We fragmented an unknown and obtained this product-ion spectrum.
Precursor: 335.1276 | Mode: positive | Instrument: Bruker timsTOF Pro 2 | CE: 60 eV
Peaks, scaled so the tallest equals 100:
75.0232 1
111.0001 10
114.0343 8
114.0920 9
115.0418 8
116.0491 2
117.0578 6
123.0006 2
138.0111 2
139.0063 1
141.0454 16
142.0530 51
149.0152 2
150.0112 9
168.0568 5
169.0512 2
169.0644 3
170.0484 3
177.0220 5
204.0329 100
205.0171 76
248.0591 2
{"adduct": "[M+H]+", "neutral_mass": "334.1197", "precursor_ion": "C16H20ClN4O2+", "fragments": "205.0171 C10H6ClN2O+, 204.0329 C10H7ClN3+, 142.0530 C9H6N2+, 141.0454 C9H5N2+, 111.0001 C6H4Cl+", "formula": "C16H19ClN4O2", "rdbe": "9", "groups": "amide, benzene ring, pyrazole, aryl chloride", "smiles": "CC(C)C(=O)NCCNC(=O)c1ccn(-c2cccc(Cl)c2)n1"}
